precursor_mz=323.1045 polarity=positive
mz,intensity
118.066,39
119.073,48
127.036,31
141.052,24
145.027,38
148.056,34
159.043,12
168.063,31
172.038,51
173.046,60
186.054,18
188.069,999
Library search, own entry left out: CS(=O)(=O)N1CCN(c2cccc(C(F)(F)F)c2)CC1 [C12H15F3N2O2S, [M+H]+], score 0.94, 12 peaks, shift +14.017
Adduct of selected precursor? [M+H]+
Determine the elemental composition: C13H17F3N2O2S
Index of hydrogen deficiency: 5
Deduced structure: c1c(N2CCN(S(=O)(=O)CC)CC2)cccc1C(F)(F)F
Instrument: Bruker timsTOF Pro 2
Energy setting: 60 eV
Collision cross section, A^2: 167.2
